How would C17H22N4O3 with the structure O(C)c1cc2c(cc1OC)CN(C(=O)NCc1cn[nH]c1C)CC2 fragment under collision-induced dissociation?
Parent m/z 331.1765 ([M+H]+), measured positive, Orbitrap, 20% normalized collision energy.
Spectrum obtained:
83.0602 100
220.0970 38
192.1019 31
249.1234 27
331.1763 21
95.0602 15
194.1174 11
138.0661 6
